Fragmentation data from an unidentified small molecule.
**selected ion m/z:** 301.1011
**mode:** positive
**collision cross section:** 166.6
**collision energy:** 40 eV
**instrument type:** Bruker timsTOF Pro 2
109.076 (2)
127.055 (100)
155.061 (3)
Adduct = [M+H]+
Formula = C16H16N2O2S
Smiles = c1cccc2ccc(S(=O)(=O)n3nc(C)c(C)c3C)cc12
Name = 3,4,5-trimethyl-1-(naphthalene-2-sulfonyl)-1H-pyrazole
